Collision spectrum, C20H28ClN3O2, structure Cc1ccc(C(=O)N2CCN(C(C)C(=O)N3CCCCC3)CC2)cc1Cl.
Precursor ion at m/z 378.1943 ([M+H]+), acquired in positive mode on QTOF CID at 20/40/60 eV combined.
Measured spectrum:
5-30%: 125.0159 [C7H6Cl+] / 196.0533 [C10H11ClNO+] / 222.0693 [C12H13ClNO+]
30-100%: 153.0113 [C8H6ClO+] / 265.1116 [C14H18ClN2O+] / 378.1951 [C20H29ClN3O2+]
CCS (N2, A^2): 198.7
